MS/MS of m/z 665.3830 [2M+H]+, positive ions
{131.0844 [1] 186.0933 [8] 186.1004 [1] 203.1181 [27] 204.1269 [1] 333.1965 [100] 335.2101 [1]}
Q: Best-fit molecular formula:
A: C22H24N2O
Q: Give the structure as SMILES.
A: O=C(CCCc1c[nH]c2ccccc12)NC1CCCc2ccccc21
Q: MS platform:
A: Bruker timsTOF Pro 2
Q: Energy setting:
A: 20 eV
Q: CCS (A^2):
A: 263.6
